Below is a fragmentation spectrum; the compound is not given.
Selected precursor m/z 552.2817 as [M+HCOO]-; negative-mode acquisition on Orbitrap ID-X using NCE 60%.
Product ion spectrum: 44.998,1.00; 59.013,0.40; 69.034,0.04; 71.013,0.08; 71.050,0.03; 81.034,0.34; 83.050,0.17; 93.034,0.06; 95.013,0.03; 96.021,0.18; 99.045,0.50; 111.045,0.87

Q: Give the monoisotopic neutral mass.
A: 507.2832
Q: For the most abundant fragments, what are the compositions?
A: 111.045 C6H7O2-; 99.045 C5H7O2-; 44.998 CHO2-
Q: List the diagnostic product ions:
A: 59.013 = acetate or sugar cross-ring ion
Q: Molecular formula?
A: C27H41NO8
Q: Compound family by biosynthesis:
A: Fatty acids > Fatty amides
Q: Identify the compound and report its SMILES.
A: CC(=O)OC(C)C=CC(=O)NC1CC(C)C(CC=C(C)C=CC2OC(C)(O)CC3(CO3)C2O)OC1C
